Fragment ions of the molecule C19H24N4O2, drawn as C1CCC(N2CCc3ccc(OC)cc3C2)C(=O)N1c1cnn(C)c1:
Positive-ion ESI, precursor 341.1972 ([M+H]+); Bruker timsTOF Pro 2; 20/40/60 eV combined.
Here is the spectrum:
{"mz_array": [82.0662, 108.0565, 110.0721, 135.0813, 147.0766, 148.0761, 148.0880, 150.1035, 152.1192, 162.0928, 178.0984, 179.1299, 200.1077, 207.1253, 216.1392, 313.2035, 341.1982], "intensity_array": [3, 7, 3, 8, 2, 2, 7, 70, 6, 7, 2, 4, 3, 7, 26, 3, 100], "label": ["C5H8N+", "C5H6N3+", "C5H8N3+", "C9H11O+", "", "C9H10NO+", "C8H10N3+", "C8H12N3+", "C8H14N3+", "C10H12NO+", "C9H12N3O+", "C9H15N4+", "C13H14NO+", "C10H15N4O+", "C14H18NO+", "C18H25N4O+", "C19H25N4O2+"]}
